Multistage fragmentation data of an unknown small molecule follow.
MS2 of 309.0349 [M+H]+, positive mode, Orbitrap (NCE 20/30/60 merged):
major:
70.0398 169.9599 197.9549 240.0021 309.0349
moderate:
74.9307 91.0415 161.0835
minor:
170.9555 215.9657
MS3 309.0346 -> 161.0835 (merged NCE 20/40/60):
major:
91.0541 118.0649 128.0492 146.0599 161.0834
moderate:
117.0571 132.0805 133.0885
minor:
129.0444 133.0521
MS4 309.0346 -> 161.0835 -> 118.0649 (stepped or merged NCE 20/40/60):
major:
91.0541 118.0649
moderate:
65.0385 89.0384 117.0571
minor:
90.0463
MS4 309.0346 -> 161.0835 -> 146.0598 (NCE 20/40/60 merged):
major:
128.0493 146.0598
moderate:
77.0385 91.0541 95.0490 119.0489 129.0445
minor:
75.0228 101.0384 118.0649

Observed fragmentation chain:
C12H14BrN4O+ -(C2H3BrN3)-> C10H11NO+ -(C2H3O)-> C8H8N+
C12H14BrN4O+ -(C2H3BrN3)-> C10H11NO+ -(CH3)-> C9H8NO+
Formula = C12H13BrN4O
Smiles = CC(CC(=O)Nc1ccc(Br)cc1)n1cncn1
Name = N-(4-bromophenyl)-3-(1H-1,2,4-triazol-1-yl)butanamide
